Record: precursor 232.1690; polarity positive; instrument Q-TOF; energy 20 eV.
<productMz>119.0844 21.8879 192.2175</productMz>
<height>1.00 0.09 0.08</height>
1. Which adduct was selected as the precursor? [M+H-H2O]+
2. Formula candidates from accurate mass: C10H24ClN5 (+1.1 ppm), C15H23NO2 (-2.4 ppm), C8H23N7S (-5.1 ppm), C13H22F3N (+7.4 ppm), C11H19N7 (+8.4 ppm); 7 CHNOPSFCl formulas within 10 ppm
3. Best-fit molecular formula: C15H23NO2
4. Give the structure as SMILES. Cc1ccc(CNCC2(O)CCOCC2)c(C)c1
